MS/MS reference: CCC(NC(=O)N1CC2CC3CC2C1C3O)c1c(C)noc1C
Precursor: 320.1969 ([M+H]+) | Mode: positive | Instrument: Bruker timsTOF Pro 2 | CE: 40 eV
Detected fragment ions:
Product m/z & int \\
166.0870 & 999 \\
93.0701 & 628 \\
122.0969 & 315 \\
138.0921 & 286 \\
96.0810 & 177 \\
105.0701 & 152 \\
165.1025 & 87 \\
68.0490 & 75 \\
91.0545 & 61 \\
79.0541 & 56 \\
95.0856 & 51 \\
77.0388 & 51 \\
Collision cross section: 174.4
